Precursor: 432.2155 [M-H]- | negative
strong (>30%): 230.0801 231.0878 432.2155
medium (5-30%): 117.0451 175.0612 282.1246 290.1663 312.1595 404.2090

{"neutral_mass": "433.2226", "formula": "C23H27N7O2", "groups": "amide, aniline nitrogen, benzene ring", "smiles": "CCC(=O)NNC(=O)c1ccc(-n2nnnc2C2(Nc3ccccc3)CCCCC2)cc1", "instrument": "Orbitrap ID-X", "collision_energy": "NCE 20%"}
